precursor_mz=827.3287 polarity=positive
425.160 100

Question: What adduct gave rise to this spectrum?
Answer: [2M+Na]+
Question: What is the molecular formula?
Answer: C23H22N4O3
Question: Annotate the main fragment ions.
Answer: 425.160 C23H22N4NaO3+
Question: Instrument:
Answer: Bruker timsTOF Pro 2
Question: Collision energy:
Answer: 20/40/60 eV combined
Question: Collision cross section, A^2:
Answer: 284.1
